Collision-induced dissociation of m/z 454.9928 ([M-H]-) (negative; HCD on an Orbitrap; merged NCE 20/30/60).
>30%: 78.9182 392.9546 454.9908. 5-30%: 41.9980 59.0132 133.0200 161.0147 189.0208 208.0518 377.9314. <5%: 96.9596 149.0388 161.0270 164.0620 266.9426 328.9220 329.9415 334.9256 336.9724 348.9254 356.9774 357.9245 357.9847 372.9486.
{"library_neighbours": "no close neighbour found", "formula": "C17H15BrClFN4O3", "rdbe": "11", "class": "Organoheterocyclic compounds > Benzimidazoles", "groups": "amide, alcohol, aniline nitrogen, benzene ring, imidazole, aryl fluoride, aryl chloride", "smiles": "O=C(NOCCO)c1cc2c(ncn2C)c(F)c1Nc1ccc(Br)cc1Cl", "name": "Selumetinib"}
